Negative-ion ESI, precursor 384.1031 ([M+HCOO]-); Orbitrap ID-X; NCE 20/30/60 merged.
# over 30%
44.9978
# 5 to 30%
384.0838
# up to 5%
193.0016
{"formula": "C15H18FN3O3S", "groups": "sulfonamide, benzene ring, imidazole, aryl fluoride", "smiles": "CCOc1ccc(S(=O)(=O)N2CC(Cn3ccnc3)C2)cc1F"}
